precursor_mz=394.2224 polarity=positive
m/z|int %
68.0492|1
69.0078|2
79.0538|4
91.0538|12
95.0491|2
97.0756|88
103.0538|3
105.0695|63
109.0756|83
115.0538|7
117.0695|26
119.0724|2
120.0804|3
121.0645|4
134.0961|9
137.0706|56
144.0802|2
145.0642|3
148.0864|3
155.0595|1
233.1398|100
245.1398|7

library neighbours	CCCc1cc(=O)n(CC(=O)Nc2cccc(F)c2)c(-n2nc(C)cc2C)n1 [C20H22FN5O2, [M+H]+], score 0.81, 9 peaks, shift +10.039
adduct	[M+H]+
neutral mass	393.2165
formula	C22H27N5O2
fragments	233.1398 C12H17N4O+; 109.0756 C6H9N2+; 97.0756 C5H9N2+
diagnostic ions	91.0538 = benzyl/tropylium
smiles	c1c(CCC)nc(-n2nc(C)cc2C)n(CC(=O)NCCc2ccccc2)c1=O
instrument	Orbitrap ID-X
collision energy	NCE 60
